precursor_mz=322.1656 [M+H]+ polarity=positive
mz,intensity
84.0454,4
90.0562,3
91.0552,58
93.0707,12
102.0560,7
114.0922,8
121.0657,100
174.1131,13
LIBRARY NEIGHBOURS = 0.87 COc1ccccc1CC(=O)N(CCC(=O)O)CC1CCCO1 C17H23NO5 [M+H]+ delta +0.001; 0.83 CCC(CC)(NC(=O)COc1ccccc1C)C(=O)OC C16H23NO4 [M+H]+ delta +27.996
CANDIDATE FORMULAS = C14H24FNO6 (-1.4 ppm), C17H23NO5 (+2.2 ppm), C15H28FNOS2 (-4.1 ppm); 26 CHNOPSFCl formulas within 10 ppm
FORMULA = C17H23NO5
PRECURSOR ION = C17H24NO5+
DIAGNOSTIC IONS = 91.0552 = benzyl/tropylium
GROUPS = carboxylic acid, amide, methoxy, benzene ring
SMILES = COc1ccccc1CC(=O)N(CCC(=O)O)C1CCOCC1
INSTRUMENT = Bruker timsTOF Pro 2
COLLISION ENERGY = 40 eV
CCS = 173.7
